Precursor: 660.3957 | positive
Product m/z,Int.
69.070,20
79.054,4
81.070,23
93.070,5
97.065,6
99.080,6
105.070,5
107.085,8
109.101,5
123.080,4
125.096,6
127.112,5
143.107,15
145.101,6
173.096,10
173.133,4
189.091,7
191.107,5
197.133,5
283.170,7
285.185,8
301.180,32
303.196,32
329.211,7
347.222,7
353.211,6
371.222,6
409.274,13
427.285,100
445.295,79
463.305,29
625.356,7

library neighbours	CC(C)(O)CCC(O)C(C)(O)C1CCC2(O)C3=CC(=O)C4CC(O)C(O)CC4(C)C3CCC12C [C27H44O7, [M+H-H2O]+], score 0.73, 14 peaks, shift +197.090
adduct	[M+NH4]+
formula	C33H54O12
fragments	463.305 C27H43O6+; 445.295 C27H41O5+; 427.285 C27H39O4+; 303.196 C19H27O3+; 301.180 C19H25O3+; 143.107 C8H15O2+; 81.070 C6H9+; 69.070 C5H9+
diagnostic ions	69.070 = prenyl cation
class	Steroids and steroid derivatives / Bile acids, alcohols and derivatives
smiles	CC(O)(C(O)CCC(C)(C)OC1OC(CO)C(O)C(O)C1O)C1CCC2(O)C3=CC(=O)C4CC(O)C(O)CC4(C)C3CCC12C
reported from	Rhaponticum carthamoides, Pfaffia iresinoides
instrument	Orbitrap ID-X, MSn scans merged into one pseudo-MS2
collision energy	NCE 15/20/40/60 merged
